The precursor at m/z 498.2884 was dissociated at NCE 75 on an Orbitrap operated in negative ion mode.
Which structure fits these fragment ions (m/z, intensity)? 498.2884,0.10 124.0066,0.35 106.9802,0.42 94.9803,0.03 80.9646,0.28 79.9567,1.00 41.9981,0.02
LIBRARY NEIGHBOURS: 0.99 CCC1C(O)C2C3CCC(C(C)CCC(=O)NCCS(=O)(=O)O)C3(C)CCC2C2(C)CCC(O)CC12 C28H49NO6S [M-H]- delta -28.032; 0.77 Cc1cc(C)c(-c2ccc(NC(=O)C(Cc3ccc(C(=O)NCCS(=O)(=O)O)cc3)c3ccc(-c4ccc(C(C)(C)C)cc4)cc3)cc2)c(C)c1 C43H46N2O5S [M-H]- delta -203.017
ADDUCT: [M-H]-
FORMULA: C26H45NO6S
FRAGMENTS: 124.0066 C2H6NO3S-; 106.9802 C2H3O3S-; 80.9646 HO3S-; 79.9567 O3S-
CLASS: Steroids and steroid derivatives / Bile acids, alcohols and derivatives
NP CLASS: Terpenoids; Steroids; Cholane steroids
GROUPS: amide, alcohol, sulfonic acid, steroid-type tetracycle
SMILES: CC(CCC(=O)NCCS(=O)(=O)O)C1CCC2C3C(O)CC4CC(O)CCC4(C)C3CCC12C
REPORTED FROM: Homo sapiens
